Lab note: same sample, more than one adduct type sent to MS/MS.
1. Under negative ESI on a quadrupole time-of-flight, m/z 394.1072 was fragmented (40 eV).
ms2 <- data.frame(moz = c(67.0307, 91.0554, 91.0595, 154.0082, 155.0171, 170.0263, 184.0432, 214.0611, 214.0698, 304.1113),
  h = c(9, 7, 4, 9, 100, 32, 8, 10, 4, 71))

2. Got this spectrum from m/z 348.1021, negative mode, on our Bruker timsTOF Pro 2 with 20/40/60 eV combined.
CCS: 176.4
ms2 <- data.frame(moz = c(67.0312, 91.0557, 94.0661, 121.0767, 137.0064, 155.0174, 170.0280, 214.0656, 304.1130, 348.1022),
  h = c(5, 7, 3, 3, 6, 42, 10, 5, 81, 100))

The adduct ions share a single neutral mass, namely 349.1090 from 394.1072 as [M+HCOO]-; 349.1094 from 348.1021 as [M-H]-.
Molecular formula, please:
C16H19N3O4S
Product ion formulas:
from the [M-H]- precursor, 304.1130 C15H18N3O2S-; 170.0280 C7H8NO2S-; 155.0174 C7H7O2S-; 137.0064 C7H5OS-; 91.0557 C7H7-
Best-matching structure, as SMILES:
Cc1ccccc1S(=O)(=O)N1CCCC(n2cc(C(=O)O)cn2)C1
